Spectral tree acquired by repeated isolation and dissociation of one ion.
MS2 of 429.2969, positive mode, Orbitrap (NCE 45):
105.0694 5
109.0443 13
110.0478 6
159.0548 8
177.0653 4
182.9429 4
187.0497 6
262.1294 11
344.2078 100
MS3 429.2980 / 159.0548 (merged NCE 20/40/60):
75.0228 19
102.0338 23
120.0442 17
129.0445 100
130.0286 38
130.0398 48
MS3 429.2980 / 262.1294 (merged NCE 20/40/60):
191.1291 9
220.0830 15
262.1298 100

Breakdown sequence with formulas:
C23H37N6O2+, minus C11H21N gives C12H16N5O2+
{"adduct": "[M+H]+", "formula": "C23H36N6O2", "smiles": "CC1CN(C2CCCCC2)c2nc3c(c(=O)n(CCN4CCCCC4)c(=O)n3C)n2C1"}
